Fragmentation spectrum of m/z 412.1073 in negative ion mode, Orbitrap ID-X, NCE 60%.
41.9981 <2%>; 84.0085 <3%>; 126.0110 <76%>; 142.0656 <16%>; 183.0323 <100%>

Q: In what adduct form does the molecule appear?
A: [M+HCOO]-
Q: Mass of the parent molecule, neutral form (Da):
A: 367.1088
Q: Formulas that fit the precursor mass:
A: C17H21NO6S (+0.4 ppm), C20H18ClN3O2 (+0.9 ppm), C11H19F5N3O3P (+1.8 ppm), C15H19Cl2N7 (+3.3 ppm); 53 CHNOPSFCl formulas within 5 ppm
Q: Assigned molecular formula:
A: C20H18ClN3O2
Q: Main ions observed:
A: 183.0323 C8H8ClN2O-, 142.0656 C10H8N-, 126.0110 C6H5ClN-
Q: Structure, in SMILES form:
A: c1(Cl)ccc(NC(=O)CNC(=O)CCc2ccc3ccccc3n2)cc1
